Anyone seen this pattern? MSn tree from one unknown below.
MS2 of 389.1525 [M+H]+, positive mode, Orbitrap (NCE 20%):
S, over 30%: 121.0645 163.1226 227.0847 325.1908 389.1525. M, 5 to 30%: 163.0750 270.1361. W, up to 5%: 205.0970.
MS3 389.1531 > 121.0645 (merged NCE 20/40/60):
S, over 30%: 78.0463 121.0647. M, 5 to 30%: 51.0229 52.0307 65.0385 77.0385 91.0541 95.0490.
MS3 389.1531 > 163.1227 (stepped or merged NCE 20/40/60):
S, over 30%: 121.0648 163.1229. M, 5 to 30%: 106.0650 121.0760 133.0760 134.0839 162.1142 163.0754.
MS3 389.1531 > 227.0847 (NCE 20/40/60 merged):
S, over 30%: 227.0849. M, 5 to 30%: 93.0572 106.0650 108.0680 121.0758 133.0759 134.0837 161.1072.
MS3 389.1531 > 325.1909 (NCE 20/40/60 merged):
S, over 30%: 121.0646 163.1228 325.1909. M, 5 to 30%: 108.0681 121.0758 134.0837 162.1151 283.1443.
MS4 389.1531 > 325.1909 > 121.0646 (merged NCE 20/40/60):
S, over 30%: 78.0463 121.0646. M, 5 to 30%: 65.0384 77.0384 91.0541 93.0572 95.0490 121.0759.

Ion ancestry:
C20H25N2O4S+ -(C12H16N2O3S)-> C8H9O+
C20H25N2O4S+ -(C10H10O4S)-> C10H15N2+
C20H25N2O4S+ -(C10H10O2)-> C10H15N2O2S+
C20H25N2O4S+ -(O2S)-> C20H25N2O2+ -(C12H16N2O)-> C8H9O+
- What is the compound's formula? C20H24N2O4S
- Give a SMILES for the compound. COc1ccc(CCC(=O)Nc2ccc(N3CCCCS3(=O)=O)cc2)cc1
